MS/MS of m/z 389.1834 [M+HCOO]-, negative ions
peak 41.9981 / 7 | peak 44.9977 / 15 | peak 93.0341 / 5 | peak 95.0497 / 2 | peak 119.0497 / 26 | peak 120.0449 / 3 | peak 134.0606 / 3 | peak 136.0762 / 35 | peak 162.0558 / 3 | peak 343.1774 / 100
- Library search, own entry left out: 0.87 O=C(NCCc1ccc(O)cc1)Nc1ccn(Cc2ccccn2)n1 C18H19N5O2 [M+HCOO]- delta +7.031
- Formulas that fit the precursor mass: C11H24N10OS (-1.0 ppm), C18H24N4O3 (+1.0 ppm), C17H29ClN2O3 (-4.3 ppm); 22 CHNOPSFCl formulas within 5 ppm
- Suggest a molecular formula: C18H24N4O3
- Precursor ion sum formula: C19H25N4O5-
- Which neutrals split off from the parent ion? CH2O2 (formic acid from the adduct) to 343.1774
- Key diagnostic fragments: 41.9981 = cyanate
- Can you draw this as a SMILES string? Cc1c(C2OCCC2NC(=O)NC(C)c2cccc(O)c2)cnn1C
- Instrument: Orbitrap ID-X, MSn scans merged into one pseudo-MS2
- Which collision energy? NCE 15/20/40/60 merged
